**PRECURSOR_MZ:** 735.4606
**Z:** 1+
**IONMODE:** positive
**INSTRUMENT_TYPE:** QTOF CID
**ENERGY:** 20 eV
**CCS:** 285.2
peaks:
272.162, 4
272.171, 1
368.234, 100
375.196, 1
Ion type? [2M+H]+. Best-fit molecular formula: C22H29N3O2. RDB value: 10.
